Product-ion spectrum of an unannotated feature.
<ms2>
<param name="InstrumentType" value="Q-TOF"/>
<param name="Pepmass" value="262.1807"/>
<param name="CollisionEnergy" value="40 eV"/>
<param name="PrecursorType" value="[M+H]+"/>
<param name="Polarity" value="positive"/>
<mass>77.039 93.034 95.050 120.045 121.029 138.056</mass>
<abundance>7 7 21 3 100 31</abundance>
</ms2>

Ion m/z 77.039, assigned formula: C6H5+. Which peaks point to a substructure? 77.039 = phenyl. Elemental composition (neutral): C16H23NO2. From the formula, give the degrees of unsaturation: 6. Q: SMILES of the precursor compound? CC(C)Oc1ccc(C(=O)NC2CCCCC2)cc1.
